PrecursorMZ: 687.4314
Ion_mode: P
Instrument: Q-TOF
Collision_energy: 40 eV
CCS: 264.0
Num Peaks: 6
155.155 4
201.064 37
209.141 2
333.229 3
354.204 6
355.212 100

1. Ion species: [2M+Na]+
2. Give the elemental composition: C18H28N4O2
3. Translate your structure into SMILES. C(NC(=O)N1CCN(C2CC2)CC(C)C1)c1ccc(C)n(C)c1=O
4. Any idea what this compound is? 4-cyclopropyl-N-[(1,6-dimethyl-2-oxo-1,2-dihydropyridin-3-yl)methyl]-6-methyl-1,4-diazepane-1-carboxamide
